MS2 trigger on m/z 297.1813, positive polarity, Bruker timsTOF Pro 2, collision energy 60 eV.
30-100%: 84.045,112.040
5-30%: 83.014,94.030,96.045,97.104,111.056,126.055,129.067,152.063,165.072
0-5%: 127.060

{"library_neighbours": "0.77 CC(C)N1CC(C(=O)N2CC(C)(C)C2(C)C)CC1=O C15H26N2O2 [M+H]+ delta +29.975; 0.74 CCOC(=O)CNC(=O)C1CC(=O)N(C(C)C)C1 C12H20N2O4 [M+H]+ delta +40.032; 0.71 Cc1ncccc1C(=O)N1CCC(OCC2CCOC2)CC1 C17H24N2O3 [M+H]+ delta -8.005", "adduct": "[M+H]+", "neutral_mass": "296.1736", "formula": "C15H24N2O4", "rdbe": "5", "groups": "carboxylic acid, amide, lactam", "smiles": "O=C(NCCC(=O)O)C1CC(=O)N(C2CCCCCC2)C1"}
